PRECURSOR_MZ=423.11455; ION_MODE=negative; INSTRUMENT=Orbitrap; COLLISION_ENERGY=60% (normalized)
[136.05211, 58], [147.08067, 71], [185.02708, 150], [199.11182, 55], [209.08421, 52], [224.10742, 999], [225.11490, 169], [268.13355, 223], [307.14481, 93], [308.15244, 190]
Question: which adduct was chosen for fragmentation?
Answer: [M+Cl]-
Question: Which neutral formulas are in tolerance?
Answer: C10H22F2N8O4S (-0.3 ppm), C16H28F3O3PS (+0.7 ppm), C20H24N2O4S (-1.4 ppm), C13H30ClN4O3PS (-3.4 ppm); 65 CHNOPSFCl formulas within 5 ppm
Question: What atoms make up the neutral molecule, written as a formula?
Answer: C20H24N2O4S
Question: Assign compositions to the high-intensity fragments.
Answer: 185.02708 C8H9O3S-
Question: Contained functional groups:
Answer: amide; methoxy; aniline nitrogen; sulfonamide; benzene ring
Question: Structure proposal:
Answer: N(c1ccc(CC(=O)NC2CC2)cc1)S(=O)(=O)c1cc(C)c(OC)c(C)c1
